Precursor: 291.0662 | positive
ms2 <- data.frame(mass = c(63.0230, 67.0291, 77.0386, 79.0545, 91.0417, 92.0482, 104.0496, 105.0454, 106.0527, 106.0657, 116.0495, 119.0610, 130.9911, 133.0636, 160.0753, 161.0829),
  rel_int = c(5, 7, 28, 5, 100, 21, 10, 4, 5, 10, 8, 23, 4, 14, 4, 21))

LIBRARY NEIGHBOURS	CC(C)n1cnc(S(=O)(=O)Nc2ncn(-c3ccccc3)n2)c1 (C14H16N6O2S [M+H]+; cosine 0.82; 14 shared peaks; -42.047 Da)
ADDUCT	[M+H]+
FORMULA	C11H10N6O2S
SMILES	O=S(=O)(Nc1ncn(-c2ccccc2)n1)c1c[nH]cn1
INSTRUMENT	Bruker timsTOF Pro 2
COLLISION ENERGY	60 eV
CCS	164.3
